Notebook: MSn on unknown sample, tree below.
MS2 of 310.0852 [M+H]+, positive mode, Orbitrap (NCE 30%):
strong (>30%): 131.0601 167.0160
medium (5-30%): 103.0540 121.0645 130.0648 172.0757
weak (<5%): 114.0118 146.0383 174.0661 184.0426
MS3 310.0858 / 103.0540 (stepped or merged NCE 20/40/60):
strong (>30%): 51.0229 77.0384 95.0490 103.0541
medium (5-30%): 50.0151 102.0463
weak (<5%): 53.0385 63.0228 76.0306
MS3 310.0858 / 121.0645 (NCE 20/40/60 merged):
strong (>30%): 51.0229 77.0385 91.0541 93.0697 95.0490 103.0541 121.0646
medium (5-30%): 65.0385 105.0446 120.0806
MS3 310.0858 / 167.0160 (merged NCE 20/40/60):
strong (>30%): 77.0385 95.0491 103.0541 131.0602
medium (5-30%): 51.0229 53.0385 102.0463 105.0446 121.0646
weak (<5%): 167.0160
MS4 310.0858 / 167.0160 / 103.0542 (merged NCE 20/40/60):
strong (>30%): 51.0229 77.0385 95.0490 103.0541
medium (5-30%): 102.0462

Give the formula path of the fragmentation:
C13H16N3O4S+, minus C5H9N3O4S gives C8H7+
C13H16N3O4S+, minus C5H9N3O2 gives C8H7O2S+, minus O2S gives C8H7+
FORMULA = C13H15N3O4S
SMILES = Cc1cc(C(=O)NCCc2ccc(S(N)(=O)=O)cc2)no1
